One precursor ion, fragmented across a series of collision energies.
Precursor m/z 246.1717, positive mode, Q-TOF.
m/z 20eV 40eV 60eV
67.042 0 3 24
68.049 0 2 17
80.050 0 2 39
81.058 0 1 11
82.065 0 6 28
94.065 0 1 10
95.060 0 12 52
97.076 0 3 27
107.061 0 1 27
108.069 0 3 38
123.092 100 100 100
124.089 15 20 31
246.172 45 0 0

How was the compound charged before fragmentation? [M+H]+
MS2 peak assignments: 123.092 C7H11N2+; 108.069 C6H8N2+; 107.061 C6H7N2+; 97.076 C5H9N2+; 95.060 C5H7N2+; 94.065 C6H8N+; 80.050 C5H6N+
So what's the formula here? C13H19N5
Annotation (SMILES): CCc1nn(C)cc1CNc1nc(C)cnc1C
